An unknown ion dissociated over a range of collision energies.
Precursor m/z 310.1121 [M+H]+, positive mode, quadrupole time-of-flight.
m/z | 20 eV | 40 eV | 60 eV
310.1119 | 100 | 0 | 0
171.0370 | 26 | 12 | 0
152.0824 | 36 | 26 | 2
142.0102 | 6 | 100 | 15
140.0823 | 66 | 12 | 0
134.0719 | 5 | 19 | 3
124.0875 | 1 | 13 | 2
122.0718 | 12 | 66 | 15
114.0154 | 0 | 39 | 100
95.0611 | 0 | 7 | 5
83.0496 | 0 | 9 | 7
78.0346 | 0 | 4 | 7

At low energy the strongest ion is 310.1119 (C13H14F2N5O2+), but at high energy 114.0154 (C5H2F2N+) outgrows it.
fragments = 171.0370 C7H5F2N2O+; 142.0102 C6H2F2NO+; 140.0823 C6H10N3O+; 122.0718 C6H8N3+; 114.0154 C5H2F2N+
formula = C13H13F2N5O2
smiles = O=C(NCC1CCOC1c1ncn[nH]1)c1ncc(F)cc1F
